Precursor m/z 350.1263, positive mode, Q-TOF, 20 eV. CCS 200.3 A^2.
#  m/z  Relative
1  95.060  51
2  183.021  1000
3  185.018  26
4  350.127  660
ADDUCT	[M+H]+
CANDIDATE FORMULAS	C17H20ClN3O3 (-0.8 ppm), C8H22ClFN7O3P (-1.2 ppm), C10H25ClFN5OS2 (+4.9 ppm), C12H26ClF2N3S2 (-9.9 ppm); 80 CHNOPSFCl formulas within 10 ppm
FORMULA	C17H20ClN3O3
SMILES	Cn1nccc1C1OCCC1NCc1cc(Cl)c2c(c1)OCCO2
NAME	(2S,3S)-N-[(8-chloro-2,3-dihydro-1,4-benzodioxin-6-yl)methyl]-2-(1-methyl-1H-pyrazol-5-yl)oxolan-3-amine
